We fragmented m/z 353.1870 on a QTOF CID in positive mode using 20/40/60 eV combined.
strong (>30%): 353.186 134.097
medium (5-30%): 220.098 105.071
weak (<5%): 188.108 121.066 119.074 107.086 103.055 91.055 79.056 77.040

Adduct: [M+H]+
Neutral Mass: 352.1787
Fragments: 220.098 C12H14NO3+, 134.097 C9H12N+, 121.066 C8H9O+, 105.071 C8H9+
Formula: C21H24N2O3
Rdbe: 11
Name: 1-(2,3-dimethylphenyl)-N-[2-(3-hydroxyphenyl)ethyl]-5-oxopyrrolidine-3-carboxamide
Smiles: Cc1cccc(N2CC(C(=O)NCCc3cccc(O)c3)CC2=O)c1C
